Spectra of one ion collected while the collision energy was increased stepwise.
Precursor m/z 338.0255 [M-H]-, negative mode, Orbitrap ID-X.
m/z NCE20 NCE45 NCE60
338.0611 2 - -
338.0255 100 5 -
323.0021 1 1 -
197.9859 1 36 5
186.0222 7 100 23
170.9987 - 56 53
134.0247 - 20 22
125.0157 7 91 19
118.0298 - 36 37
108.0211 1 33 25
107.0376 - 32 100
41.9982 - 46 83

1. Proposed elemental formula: C15H14ClNO4S
2. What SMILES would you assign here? COc1ccc(S(=O)(=O)NC(=O)Cc2ccc(Cl)cc2)cc1
